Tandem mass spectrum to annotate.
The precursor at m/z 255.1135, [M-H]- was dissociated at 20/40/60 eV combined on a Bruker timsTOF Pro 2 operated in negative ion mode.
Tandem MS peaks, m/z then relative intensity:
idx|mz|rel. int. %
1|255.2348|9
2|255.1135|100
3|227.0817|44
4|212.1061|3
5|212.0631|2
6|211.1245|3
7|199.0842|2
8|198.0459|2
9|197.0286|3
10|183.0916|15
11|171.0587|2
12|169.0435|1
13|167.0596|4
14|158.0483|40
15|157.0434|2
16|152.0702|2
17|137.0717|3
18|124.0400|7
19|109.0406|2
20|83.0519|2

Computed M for [M-H]-: 255.1135 + 1.0073 = 256.1208
Entry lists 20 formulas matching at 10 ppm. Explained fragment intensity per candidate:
C15H16N2O2 -1.6 ppm, 89%
C6H18FN6O2P -2.0 ppm, 85%
C8H13FN8O +4.5 ppm, 88%
Coverage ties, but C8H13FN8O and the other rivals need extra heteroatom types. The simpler C15H16N2O2 is right (-1.6 ppm; RDBE 9).
Subformula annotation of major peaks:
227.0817 C13H11N2O2-, loss of ethylene (C2H4)
183.0916 C12H11N2-, loss of C3H4O2
167.0596 C11H7N2-, loss of C4H8O2
158.0483 C9H6N2O-, loss of C6H9O
Here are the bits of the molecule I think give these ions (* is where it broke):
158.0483 *Nc1nc(-c2ccccc2)co1
Taken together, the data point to CC1(C(=O)Nc2nc(-c3ccccc3)co2)CCC1 (C15H16N2O2).
